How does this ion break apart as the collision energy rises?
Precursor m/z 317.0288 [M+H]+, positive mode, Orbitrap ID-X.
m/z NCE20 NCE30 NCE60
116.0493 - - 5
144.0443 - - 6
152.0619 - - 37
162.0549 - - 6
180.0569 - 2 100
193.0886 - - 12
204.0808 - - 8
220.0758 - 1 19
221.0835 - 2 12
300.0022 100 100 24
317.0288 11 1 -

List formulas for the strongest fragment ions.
300.0022 C15H11BrNO+, 221.0835 C15H11NO+, 220.0758 C15H10NO+, 193.0886 C14H11N+
Suggest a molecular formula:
C15H13BrN2O
What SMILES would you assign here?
c12ccccc1NC(C)(c1ccc(Br)cc1)NC2=O
